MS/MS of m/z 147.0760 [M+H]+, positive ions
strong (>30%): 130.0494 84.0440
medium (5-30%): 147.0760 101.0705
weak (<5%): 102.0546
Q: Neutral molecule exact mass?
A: 146.0691
Q: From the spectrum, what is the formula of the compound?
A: C5H10N2O3
Q: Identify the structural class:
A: Organic acids and derivatives > Carboxylic acids and derivatives > Amino acids, peptides, and analogues
Q: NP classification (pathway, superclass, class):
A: Amino acids and Peptides / Small peptides / Aminoacids
Q: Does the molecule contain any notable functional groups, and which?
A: carboxylic acid; amide; primary amine
Q: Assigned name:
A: glutamine
Q: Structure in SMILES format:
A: NC(=O)CCC(N)C(=O)O
Q: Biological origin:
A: Caenorhabditis elegans, Homo sapiens, Solanum lycopersicum, among others
Q: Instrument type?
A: Orbitrap ID-X
Q: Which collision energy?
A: 15% (normalized)
